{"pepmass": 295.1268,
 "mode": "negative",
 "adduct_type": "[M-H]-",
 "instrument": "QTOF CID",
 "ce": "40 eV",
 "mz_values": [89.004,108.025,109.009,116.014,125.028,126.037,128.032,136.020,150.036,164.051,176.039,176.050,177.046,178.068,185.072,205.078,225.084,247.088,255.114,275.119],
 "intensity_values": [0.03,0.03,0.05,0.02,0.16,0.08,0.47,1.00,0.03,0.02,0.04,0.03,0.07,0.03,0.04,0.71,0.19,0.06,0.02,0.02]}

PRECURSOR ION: C15H17F2N2O2-
FRAGMENTS: 247.088 C13H12FN2O2-; 225.084 C11H11F2N2O-; 205.078 C11H10FN2O-; 185.072 C11H9N2O-; 177.046 C9H6FN2O-; 176.039 C9H5FN2O-; 136.020 C7H3FNO-; 128.032 C6H4F2N-
FORMULA: C15H18F2N2O2
RDBE: 7
GROUPS: amide; benzene ring; pyrrolidine; aryl fluoride
SMILES: O=C(C(C)C)N1CCCC1C(=O)Nc1cc(F)ccc1F
NAME: N-(2,5-difluorophenyl)-1-(2-methylpropanoyl)pyrrolidine-2-carboxamide
